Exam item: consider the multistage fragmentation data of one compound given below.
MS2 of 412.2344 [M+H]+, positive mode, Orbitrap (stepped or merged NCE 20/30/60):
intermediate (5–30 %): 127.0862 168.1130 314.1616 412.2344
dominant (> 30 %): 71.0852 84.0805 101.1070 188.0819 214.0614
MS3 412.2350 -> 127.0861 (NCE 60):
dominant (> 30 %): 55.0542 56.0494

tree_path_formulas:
C22H30N5O3+ -(C16H19N3O2)-> C6H11N2O+
- Assigned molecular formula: C22H29N5O3
- Which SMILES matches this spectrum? CCC(CC)C(=O)N1CCC(NC(=O)Nc2ccc(Oc3cccnc3)nc2)CC1
